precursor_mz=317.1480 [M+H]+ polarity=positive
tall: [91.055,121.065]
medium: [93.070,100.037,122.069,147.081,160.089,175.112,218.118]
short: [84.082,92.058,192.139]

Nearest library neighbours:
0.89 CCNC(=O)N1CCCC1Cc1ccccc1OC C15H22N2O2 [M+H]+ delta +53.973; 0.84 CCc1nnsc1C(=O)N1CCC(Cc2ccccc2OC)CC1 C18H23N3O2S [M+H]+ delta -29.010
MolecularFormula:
C15H19F3N2O2
Which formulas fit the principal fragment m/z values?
121.065 C8H9O+, 100.037 C2H5F3N+, 91.055 C7H7+
Propose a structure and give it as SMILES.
COc1ccccc1CC1CCCN1C(=O)NCC(F)(F)F
MS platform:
Bruker timsTOF Pro 2
Energy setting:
40 eV
CCS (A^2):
166.7
